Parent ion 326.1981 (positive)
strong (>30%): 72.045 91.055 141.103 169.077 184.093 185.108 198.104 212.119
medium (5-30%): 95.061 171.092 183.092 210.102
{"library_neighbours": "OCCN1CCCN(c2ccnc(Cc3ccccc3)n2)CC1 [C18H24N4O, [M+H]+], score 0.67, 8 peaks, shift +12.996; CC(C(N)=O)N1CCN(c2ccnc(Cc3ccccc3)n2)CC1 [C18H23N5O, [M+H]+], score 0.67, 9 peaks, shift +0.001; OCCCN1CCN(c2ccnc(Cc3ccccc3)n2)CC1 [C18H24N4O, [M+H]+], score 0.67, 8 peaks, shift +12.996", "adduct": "[M+H]+", "formula": "C18H23N5O", "precursor_ion": "C18H24N5O+", "fragments": "212.119 C13H14N3+, 169.077 C11H9N2+, 141.103 C7H13N2O+, 91.055 C7H7+, 72.045 C3H6NO+", "groups": "urea, benzene ring, piperazine, pyrimidine", "smiles": "C(=O)(N(C)C)N1CCN(c2ccnc(Cc3ccccc3)n2)CC1", "instrument": "Bruker timsTOF Pro 2", "collision_energy": "60 eV", "ccs": "182.8"}
